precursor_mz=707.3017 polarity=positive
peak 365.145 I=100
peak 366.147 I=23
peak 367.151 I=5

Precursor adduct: [2M+Na]+
Suggest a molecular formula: C17H21F3N2O2
Composition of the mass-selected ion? C34H42F6N4NaO4+
Which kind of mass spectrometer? Bruker timsTOF Pro 2
CE: 60 eV
CCS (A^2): 243.6
